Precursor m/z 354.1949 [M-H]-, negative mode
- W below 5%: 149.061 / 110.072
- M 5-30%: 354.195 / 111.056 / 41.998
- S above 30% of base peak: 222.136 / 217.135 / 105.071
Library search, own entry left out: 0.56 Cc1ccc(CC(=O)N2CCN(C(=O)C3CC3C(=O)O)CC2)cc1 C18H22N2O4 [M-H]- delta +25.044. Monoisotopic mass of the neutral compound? 355.2008. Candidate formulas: C17H30N3O3P (-0.9 ppm), C14H28F3N5S (+1.2 ppm), C18H30ClN3O2 (-1.3 ppm), C13H27F2N5O4 (-2.6 ppm), C19H25N5O2 (+3.8 ppm); 15 CHNOPSFCl formulas within 5 ppm. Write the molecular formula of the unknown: C19H25N5O2. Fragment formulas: 222.136 C10H16N5O-, 217.135 C13H17N2O-, 111.056 C5H7N2O-, 110.072 C5H8N3-, 105.071 C8H9-, 41.998 CNO-. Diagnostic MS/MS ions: 41.998 = cyanate. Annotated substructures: amide, urea, benzene ring, piperazine, pyrazole. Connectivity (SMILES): Cc1ccc(CC(=O)N2CCN(C(=O)Nc3cc(C)nn3C)CC2)cc1. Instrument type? Orbitrap ID-X. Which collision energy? 30% (normalized).
